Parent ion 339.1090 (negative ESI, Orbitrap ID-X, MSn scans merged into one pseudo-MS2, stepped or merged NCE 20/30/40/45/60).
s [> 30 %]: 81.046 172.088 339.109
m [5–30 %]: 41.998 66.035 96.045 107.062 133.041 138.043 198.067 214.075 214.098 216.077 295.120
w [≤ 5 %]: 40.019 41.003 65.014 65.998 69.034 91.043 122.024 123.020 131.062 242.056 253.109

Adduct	[M-H]-
Formula	C17H16N4O4
Precursor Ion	C17H15N4O4-
Fragments	172.088 C10H10N3-; 96.045 C5H6NO-; 81.046 C4H5N2-
Diagnostic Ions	41.998 = cyanate
Smiles	n1cc(C(=O)O)c(C)n1-c1cccc(NC(=O)c2c(C)noc2C)c1
